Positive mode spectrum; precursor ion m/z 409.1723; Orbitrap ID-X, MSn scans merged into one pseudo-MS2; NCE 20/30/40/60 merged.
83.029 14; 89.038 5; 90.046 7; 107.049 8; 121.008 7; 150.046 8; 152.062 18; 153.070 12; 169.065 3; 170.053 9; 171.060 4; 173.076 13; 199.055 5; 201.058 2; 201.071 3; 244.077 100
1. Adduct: [M+H]+
2. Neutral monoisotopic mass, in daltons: 408.1649
3. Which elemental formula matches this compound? C24H22F2N2O2
4. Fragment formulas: 244.077 C14H11FNO2+; 173.076 C12H10F+; 83.029 C5H4F+
5. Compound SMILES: NC(=O)c1ccc(Oc2ccc(CN3CCCC3c3cccc(F)c3)cc2)c(F)c1
